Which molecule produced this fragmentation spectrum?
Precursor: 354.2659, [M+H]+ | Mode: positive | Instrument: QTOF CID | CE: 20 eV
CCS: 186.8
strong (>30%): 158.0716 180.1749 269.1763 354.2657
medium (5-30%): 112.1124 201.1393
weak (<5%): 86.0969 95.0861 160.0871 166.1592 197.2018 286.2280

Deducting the [M+H]+ adduct from the precursor gives 354.2659 - 1.0073 = 353.2586 Da.
With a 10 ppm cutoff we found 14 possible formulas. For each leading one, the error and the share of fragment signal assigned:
C21H31N5 +1.9 ppm, 100%
C20H36ClN3 -3.3 ppm, 39%
C18H35N5S -7.6 ppm, 39%
best_formula=C21H31N5 ppm_error=+1.9 rdbe=9
Fragment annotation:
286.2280 C18H28N3+, loss of C3H4N2
269.1763 C16H21N4+, loss of piperidine (C5H11N)
201.1393 C13H17N2+, loss of C8H15N3
197.2018 C12H25N2+, loss of C9H7N3
180.1749 C12H22N+, loss of C9H10N4
158.0716 C9H8N3+, loss of C12H24N2
112.1124 C7H14N+, loss of C14H18N4
Compound: c1cncc(C(NCC2(N3CCCCC3)CCCCC2)c2ncc[nH]2)c1; Formula: C21H31N5
